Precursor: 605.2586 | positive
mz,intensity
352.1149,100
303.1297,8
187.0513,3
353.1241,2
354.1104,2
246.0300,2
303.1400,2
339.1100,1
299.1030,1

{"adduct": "[2M+H]+", "neutral_mass": "302.1242", "formula": "C14H17F3N2O2", "instrument": "Bruker timsTOF Pro 2", "collision_energy": "stepped 20/40/60 eV", "ccs": "231.6"}
